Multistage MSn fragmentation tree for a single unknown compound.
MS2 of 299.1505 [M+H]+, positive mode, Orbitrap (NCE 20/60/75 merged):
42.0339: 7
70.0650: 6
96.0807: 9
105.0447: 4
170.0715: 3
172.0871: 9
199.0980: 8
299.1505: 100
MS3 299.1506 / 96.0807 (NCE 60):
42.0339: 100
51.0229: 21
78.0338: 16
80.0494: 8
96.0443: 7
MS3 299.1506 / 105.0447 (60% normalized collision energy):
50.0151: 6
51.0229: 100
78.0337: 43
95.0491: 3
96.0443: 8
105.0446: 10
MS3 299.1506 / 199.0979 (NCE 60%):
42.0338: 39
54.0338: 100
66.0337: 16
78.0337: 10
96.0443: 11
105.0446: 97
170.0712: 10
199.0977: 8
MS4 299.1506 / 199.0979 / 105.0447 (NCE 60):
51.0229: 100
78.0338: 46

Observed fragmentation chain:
C16H19N4O2+, minus C10H9N3O2 gives C6H10N+
C16H19N4O2+, minus C10H14N2O2 gives C6H5N2+
C16H19N4O2+, minus C5H8O2 gives C11H11N4+, minus C5H6N2 gives C6H5N2+
{"formula": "C16H18N4O2", "smiles": "N1(c2cc(C)nc(-c3cccnc3)n2)CC2COCC(C1)O2", "name": "7-[6-methyl-2-(pyridin-3-yl)pyrimidin-4-yl]-3,9-dioxa-7-azabicyclo[3.3.1]nonane"}
